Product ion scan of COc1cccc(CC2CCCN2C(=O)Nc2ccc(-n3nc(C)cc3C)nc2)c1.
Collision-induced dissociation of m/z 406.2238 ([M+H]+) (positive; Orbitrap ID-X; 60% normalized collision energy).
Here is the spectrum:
70.065, 7%
137.034, 6%
171.055, 7%
172.063, 34%
174.066, 14%
183.043, 3%
198.065, 3%
215.093, 100%
